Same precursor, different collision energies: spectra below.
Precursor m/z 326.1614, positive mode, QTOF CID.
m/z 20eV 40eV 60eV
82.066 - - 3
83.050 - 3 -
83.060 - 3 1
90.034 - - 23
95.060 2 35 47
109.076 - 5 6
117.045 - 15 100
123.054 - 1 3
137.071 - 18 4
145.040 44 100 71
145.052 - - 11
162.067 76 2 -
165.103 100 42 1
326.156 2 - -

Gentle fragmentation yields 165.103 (C9H13N2O+) as the main ion, while stronger fragmentation makes 117.045 (C7H5N2+) the main ion.
Question: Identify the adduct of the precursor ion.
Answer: [M+H]+
Question: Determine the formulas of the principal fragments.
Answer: 165.103 C9H13N2O+, 162.067 C8H8N3O+, 145.040 C8H5N2O+, 137.071 C7H9N2O+, 117.045 C7H5N2+, 95.060 C5H7N2+, 90.034 C6H4N+
Question: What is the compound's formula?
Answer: C17H19N5O2
Question: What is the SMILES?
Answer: Cn1cc(C2OCCCC2NC(=O)c2cccc3[nH]cnc23)cn1
Question: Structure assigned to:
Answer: N-[(2R,3S)-2-(1-methyl-1H-pyrazol-4-yl)oxan-3-yl]-1H-1,3-benzodiazole-4-carboxamide
